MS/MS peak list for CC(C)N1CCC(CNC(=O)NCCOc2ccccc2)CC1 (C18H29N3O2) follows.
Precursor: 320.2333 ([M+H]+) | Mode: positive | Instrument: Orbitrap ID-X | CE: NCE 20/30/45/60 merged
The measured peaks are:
m/z,height %
44.0493,7
69.0696,2
81.0696,3
96.0805,3
98.0961,49
124.0755,2
140.1433,27
141.1021,25
157.1695,3
183.1490,76
320.2328,100
